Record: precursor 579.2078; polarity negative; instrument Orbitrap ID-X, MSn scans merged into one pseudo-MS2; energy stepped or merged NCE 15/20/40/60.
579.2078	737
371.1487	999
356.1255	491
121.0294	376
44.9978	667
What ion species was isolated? [M+HCOO]-. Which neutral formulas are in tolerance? C27H34O11 (-1.0 ppm), C24H40ClN2O5PS (+2.2 ppm), C21H39ClO13 (+3.1 ppm); 215 CHNOPSFCl formulas within 5 ppm. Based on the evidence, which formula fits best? C27H34O11. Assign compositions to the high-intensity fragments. 371.1487 C21H23O6-, 356.1255 C20H20O6-, 121.0294 C7H5O2-, 44.9978 CHO2-. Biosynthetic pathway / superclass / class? Shikimates and Phenylpropanoids / Lignans. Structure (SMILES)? COc1ccc(C2OCC3C(c4ccc(OC5OC(CO)C(O)C(O)C5O)c(OC)c4)OCC23)cc1OC. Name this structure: Phillyrin. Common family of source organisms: Oleaceae.
